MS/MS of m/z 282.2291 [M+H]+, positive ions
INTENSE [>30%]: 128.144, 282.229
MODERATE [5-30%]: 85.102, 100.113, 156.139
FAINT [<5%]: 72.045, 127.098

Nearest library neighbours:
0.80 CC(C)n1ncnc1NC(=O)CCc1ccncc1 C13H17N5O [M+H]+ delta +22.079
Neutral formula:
C14H27N5O
Interpreted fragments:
156.139 C9H18NO+; 128.144 C8H18N+; 100.113 C6H14N+; 85.102 C6H13+; 72.045 C3H6NO+
Identify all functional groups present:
amide
Which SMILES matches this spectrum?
CC(C(=O)NC(C)C(C)(C)C)n1nnnc1C(C)(C)C
Instrument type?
Bruker timsTOF Pro 2
Collision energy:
20/40/60 eV combined
Collision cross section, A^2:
172.4
